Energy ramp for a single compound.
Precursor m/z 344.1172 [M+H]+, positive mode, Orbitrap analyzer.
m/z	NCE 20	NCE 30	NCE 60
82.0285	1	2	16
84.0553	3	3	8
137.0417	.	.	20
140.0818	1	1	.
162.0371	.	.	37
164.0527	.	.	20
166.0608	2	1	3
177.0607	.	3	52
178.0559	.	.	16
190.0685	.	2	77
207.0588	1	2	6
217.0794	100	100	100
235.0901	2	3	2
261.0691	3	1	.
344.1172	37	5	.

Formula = C16H17N5O2S
Smiles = Cc1ccc(C)c2sc(N3CC(OC(=O)c4cn(C)nn4)C3)nc12
